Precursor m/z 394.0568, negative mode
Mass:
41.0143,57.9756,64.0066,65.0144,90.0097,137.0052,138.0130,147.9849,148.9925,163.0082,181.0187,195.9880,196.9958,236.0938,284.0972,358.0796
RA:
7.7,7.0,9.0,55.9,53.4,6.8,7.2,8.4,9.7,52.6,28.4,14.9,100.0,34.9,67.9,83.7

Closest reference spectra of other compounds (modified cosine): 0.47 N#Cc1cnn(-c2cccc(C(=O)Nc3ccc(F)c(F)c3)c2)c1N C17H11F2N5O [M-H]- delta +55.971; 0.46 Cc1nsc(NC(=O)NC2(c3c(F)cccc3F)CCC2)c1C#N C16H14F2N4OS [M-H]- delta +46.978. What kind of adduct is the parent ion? [M+Cl]-. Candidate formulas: C16H17N5OS2 (-0.1 ppm), C17H23Cl2NOS (-1.0 ppm), C10H14ClN9O4 (+4.7 ppm); 54 CHNOPSFCl formulas within 5 ppm. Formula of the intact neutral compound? C16H17N5OS2. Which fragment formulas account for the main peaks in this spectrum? 358.0796 C16H16N5OS2-; 284.0972 C14H14N5S-; 196.9958 C6H5N4S2-. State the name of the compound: 2-{[2-amino-5-cyano-6-(methylsulfanyl)-4-pyrimidinyl]sulfanyl}-N-(2,6-dimethylphenyl)acetamide. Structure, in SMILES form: CSc1nc(N)nc(SCC(=O)Nc2c(C)cccc2C)c1C#N. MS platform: Orbitrap ID-X, MSn scans merged into one pseudo-MS2. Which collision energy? stepped or merged NCE 15/20/40/60.
